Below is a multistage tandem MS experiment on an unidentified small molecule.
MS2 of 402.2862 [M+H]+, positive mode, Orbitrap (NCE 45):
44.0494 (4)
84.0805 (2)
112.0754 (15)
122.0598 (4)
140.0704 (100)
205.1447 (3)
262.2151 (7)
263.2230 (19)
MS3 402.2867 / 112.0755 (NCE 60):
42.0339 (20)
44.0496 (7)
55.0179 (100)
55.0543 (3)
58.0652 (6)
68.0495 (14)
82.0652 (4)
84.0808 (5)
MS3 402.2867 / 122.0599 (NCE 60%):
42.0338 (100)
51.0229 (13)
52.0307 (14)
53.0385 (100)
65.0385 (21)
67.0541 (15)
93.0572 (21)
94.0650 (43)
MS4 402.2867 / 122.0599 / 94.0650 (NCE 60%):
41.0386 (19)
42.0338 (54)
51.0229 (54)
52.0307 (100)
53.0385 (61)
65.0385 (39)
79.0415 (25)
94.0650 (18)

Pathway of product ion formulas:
C22H36N5O2+, minus C16H26N4O gives C6H10NO+
C22H36N5O2+, minus C15H28N4O gives C7H8NO+, minus CO gives C6H8N+
Formula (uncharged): C22H35N5O2. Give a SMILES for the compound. Cc1cc(CN(CC(C)C)C(=O)C2CCN(C)C(=O)C2)nc(N2CCCCC2)n1.
